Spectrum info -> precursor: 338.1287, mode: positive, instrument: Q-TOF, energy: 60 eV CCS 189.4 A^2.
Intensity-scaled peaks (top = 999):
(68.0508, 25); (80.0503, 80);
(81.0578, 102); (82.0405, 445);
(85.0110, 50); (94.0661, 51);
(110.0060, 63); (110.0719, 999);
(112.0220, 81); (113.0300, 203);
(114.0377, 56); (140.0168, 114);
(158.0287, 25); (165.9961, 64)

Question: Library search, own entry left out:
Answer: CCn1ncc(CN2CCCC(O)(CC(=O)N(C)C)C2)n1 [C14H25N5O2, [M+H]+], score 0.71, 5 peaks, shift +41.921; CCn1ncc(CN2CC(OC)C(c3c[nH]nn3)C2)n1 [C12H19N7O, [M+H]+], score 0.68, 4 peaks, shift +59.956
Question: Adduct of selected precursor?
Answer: [M+H]+
Question: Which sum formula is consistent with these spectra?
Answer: C14H19N5O3S
Question: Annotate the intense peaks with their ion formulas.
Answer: 140.0168 C6H6NOS+; 113.0300 C5H7NS+; 112.0220 C5H6NS+; 110.0719 C5H8N3+; 82.0405 C3H4N3+
Question: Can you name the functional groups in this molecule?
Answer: ester; urea; thiophene
Question: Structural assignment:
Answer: CCOC(=O)c1sc(NC(=O)NCCCc2nc[nH]n2)cc1C
